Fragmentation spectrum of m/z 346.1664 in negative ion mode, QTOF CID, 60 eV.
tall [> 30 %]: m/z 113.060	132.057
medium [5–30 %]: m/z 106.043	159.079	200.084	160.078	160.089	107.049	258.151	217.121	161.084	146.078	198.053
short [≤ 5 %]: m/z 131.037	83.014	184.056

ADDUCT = [M-H]-
FORMULA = C19H25NO5
SMILES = c1ccc(C2(C(=O)N3CCOC(CC(=O)O)C3)CCCC2)cc1OC
